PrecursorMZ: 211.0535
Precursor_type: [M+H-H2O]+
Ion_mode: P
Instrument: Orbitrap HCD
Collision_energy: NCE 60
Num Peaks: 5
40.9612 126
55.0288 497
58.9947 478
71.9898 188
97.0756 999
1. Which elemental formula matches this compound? C9H12N2O3S
2. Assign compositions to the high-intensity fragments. 97.0756 C5H9N2+; 71.9898 C2H2NS+; 58.9947 C2H3S+; 55.0288 C2H3N2+
3. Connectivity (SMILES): C(C(=O)O)C1SC(N2CCCC2)=NC1=O
